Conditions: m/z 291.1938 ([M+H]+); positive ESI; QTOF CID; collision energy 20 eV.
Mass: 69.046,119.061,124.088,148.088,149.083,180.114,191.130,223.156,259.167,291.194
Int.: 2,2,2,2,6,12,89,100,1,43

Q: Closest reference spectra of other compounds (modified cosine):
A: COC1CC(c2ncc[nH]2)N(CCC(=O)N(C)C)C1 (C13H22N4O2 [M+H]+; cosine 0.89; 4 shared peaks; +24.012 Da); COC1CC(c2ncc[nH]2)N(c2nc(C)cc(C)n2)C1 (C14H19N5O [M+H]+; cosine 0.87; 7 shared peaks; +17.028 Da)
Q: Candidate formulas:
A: C11H23FN6O2 (-0.4 ppm), C16H25F3O (+2.7 ppm), C14H22N6O (+3.5 ppm), C16H28F2S (-5.0 ppm), C9H22F4N6 (+8.0 ppm); 13 CHNOPSFCl formulas within 10 ppm
Q: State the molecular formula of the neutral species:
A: C14H22N6O
Q: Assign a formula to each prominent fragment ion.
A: 223.156 C11H19N4O+; 191.130 C10H15N4+; 180.114 C9H14N3O+
Q: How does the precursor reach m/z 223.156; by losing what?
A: C3H4N2
Q: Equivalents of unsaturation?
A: 7
Q: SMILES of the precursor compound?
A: CCCn1ncnc1CN1CC(OC)CC1c1ncc[nH]1
